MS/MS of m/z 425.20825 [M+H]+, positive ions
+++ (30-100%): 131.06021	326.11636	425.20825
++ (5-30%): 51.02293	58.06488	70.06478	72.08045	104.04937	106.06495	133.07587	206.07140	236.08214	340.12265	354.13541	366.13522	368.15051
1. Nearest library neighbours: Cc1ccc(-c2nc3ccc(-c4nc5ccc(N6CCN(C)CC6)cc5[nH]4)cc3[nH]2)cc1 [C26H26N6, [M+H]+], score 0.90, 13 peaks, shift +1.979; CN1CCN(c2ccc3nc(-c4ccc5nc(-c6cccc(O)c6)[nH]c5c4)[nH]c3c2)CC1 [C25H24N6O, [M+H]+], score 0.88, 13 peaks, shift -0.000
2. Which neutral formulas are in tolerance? C25H24N6O (-0.4 ppm), C23H34FO2PS (+2.0 ppm), C22H33FN2OS2 (-2.0 ppm), C15H33N6O4PS (-2.8 ppm), C24H37ClS2 (-3.6 ppm); 65 CHNOPSFCl formulas within 5 ppm
3. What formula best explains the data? C25H24N6O
4. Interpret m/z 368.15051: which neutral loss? C3H7N
5. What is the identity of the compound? Pibenzimol
6. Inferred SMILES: CN1CCN(c2ccc3nc(-c4ccc5nc(-c6ccc(O)cc6)[nH]c5c4)[nH]c3c2)CC1
7. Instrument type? Orbitrap ID-X, MSn scans merged into one pseudo-MS2
8. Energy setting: merged NCE 20/40/60/75
